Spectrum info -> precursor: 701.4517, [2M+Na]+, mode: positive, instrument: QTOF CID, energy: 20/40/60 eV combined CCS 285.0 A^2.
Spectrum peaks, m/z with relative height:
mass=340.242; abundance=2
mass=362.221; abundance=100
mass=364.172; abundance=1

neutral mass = 339.2311
formula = C21H29N3O
fragments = 362.221 C21H29N3NaO+
